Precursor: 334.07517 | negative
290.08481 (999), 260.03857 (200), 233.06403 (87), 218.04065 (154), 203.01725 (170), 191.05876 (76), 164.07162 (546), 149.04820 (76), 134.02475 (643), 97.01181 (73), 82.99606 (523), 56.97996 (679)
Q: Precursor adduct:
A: [M-H]-
Q: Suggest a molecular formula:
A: C16H17NO5S
Q: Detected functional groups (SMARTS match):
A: carboxylic acid, amide, methoxy, benzene ring, thiophene
Q: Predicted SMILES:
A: COc1ccc(CN(C)C(=O)c2ccc(C(=O)O)s2)c(OC)c1
Q: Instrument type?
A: Orbitrap ID-X, MSn scans merged into one pseudo-MS2
Q: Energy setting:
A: stepped or merged NCE 15/20/40/60
